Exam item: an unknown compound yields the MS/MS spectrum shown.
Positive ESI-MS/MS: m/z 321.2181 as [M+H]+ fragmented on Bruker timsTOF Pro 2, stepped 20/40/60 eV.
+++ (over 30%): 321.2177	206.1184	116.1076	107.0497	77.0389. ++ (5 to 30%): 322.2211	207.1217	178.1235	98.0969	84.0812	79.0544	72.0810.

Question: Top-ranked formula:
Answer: C18H28N2O3
Question: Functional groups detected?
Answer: amide; tertiary amine; benzene ring; morpholine
Question: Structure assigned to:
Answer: N-[2-(2,6-dimethylmorpholin-4-yl)-2-methylpropyl]-2-phenoxyacetamide
Question: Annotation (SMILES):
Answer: C(Oc1ccccc1)C(=O)NCC(C)(C)N1CC(C)OC(C)C1
